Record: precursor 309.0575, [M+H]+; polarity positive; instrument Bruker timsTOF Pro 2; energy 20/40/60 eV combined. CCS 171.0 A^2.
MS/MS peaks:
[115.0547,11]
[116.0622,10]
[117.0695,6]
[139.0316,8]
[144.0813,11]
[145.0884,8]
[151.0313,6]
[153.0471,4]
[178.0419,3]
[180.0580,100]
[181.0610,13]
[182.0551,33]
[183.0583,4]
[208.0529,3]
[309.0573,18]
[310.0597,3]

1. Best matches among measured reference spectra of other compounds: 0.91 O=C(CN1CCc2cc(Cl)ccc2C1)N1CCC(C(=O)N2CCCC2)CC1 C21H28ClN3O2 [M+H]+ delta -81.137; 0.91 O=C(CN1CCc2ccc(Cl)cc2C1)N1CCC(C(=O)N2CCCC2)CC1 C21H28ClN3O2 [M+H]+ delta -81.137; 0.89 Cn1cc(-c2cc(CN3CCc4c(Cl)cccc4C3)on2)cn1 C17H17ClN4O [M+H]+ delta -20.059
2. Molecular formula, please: C13H13ClN4OS
3. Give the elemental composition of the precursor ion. C13H14ClN4OS+
4. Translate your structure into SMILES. O=C(CN1CCc2ccc(Cl)cc2C1)Nc1nncs1
